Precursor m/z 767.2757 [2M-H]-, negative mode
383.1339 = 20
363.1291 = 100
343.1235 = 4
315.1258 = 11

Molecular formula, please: C17H19F3N4O3. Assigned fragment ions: 383.1339 C17H18F3N4O3-. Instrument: Bruker timsTOF Pro 2. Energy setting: 60 eV. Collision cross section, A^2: 267.1.
